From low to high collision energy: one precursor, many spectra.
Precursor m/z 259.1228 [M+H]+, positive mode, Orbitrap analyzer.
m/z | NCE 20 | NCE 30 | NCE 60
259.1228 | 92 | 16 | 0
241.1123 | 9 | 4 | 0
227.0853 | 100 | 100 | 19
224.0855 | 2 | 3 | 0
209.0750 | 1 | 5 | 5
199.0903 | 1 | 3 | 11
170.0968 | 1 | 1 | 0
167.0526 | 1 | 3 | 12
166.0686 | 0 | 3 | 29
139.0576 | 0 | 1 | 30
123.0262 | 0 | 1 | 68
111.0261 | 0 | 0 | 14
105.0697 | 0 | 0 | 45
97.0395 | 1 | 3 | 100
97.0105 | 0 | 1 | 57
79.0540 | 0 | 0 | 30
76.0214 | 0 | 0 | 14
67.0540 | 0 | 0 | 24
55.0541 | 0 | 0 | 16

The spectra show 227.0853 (C10H15N2O2S+) as the strongest signal at low energy, with 97.0395 (C4H5N2O+) taking its place at high energy.
fragments	227.0853 C10H15N2O2S+; 199.0903 C9H15N2OS+; 167.0526 C9H11OS+; 166.0686 C9H12NS+; 139.0576 C8H11S+; 123.0262 C7H7S+; 111.0261 C6H7S+; 97.0395 C4H5N2O+
formula	C10H18N4O2S
smiles	NNC(=O)CCCCC1SCC2NC(=O)NC21
